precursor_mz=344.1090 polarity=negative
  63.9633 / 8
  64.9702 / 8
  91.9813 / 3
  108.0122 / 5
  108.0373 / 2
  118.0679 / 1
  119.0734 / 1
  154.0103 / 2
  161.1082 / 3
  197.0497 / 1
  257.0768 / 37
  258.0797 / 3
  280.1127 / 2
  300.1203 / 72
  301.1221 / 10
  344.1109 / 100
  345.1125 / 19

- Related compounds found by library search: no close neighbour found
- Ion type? [M-H]-
- What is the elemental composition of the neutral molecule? C14H20FN3O4S
- Parent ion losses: CO2 (carbon dioxide) to 300.1203
- Identified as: 4-{[4-(dimethylsulfamoyl)piperazin-1-yl]methyl}-3-fluorobenzoic acid
- Can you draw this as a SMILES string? CN(C)S(=O)(=O)N1CCN(Cc2ccc(C(=O)O)cc2F)CC1
- Instrument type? Bruker timsTOF Pro 2
- Which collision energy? 20/40/60 eV combined
- Collision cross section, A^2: 182.3
